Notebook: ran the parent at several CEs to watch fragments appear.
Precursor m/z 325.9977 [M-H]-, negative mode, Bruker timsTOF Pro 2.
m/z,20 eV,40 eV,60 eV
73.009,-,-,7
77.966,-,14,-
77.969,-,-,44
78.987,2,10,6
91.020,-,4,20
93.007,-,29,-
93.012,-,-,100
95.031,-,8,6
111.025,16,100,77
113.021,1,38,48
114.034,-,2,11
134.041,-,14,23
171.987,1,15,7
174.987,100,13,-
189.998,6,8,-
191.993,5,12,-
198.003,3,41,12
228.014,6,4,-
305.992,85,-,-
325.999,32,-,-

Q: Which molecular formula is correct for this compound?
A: C10H11F2NO5S2
Q: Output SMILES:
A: O=S1(=O)CC(O)C(NS(=O)(=O)c2c(F)cccc2F)C1
